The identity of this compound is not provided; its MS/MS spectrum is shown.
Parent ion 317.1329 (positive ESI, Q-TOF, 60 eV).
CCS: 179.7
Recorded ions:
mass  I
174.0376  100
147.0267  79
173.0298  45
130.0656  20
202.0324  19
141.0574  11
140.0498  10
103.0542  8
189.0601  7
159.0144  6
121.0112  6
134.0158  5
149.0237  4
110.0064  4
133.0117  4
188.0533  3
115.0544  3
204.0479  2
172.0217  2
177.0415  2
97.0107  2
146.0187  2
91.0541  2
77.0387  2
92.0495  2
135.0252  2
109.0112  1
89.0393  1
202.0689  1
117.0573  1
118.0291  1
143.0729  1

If [M+H]+ is correct, the neutral compound is 317.1329 - 1.0073 = 316.1256 Da.
Entry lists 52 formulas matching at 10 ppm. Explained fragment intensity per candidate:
C8H22FN6O2PS +3.0 ppm, 75%
C17H20N2O2S +3.4 ppm, 98%
C14H18F2N2O4 +6.8 ppm, 86%
Formula C17H20N2O2S matches the most product ion signal (+3.4 ppm, 9 rings plus double bonds).
Fragment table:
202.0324 C11H8NOS+, loss of C6H13NO
174.0376 C10H8NS+, loss of C7H13NO2
173.0298 C10H7NS+, loss of C7H14NO2
159.0144 C9H5NS+, loss of C8H16NO2
Observed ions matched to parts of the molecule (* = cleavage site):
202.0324 *C(=O)c1ccc(-c2ccsc2)nc1C
174.0376 *c1ccc(-c2ccsc2)nc1C
173.0298 *c1ccc(-c2ccsc2)nc1C
159.0144 *c1ccc(-c2ccsc2)nc1*
Pretty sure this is c1cc(-c2ccc(C(=O)N3CCOCC3(C)C)c(C)n2)cs1 - formula checks out as C17H20N2O2S.
